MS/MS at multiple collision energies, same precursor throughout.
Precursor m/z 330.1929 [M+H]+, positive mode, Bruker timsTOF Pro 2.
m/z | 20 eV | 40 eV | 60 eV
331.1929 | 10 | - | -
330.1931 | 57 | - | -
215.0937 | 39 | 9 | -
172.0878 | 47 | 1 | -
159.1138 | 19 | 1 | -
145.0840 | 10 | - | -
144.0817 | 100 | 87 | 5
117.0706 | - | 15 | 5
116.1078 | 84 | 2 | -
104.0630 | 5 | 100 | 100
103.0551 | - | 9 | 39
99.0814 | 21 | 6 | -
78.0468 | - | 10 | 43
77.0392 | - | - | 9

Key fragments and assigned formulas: 215.0937 C11H11N4O+, 172.0878 C10H10N3+, 159.1138 C7H15N2O2+, 116.1078 C6H14NO+, 104.0630 C8H8+, 103.0551 C8H7+, 99.0814 C6H11O+, 78.0468 C6H6+
Write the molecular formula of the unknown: C17H23N5O2
Structure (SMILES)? c1cc(C(C)NC(=O)NC(C)C2CCOC2)ccc1-n1ccnn1
